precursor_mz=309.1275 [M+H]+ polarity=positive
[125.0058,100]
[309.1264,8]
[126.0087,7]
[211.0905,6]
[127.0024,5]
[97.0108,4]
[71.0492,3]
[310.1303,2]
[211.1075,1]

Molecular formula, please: C15H20N2O3S. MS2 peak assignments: 211.0905 C10H15N2OS+; 125.0058 C6H5OS+; 97.0108 C5H5S+. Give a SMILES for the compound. O=C(C1CCCO1)N1CCN(C(=O)c2ccc(C)s2)CC1. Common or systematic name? 1-(5-methylthiophene-2-carbonyl)-4-(oxolane-2-carbonyl)piperazine. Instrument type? Bruker timsTOF Pro 2. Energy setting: stepped 20/40/60 eV. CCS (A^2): 171.6.
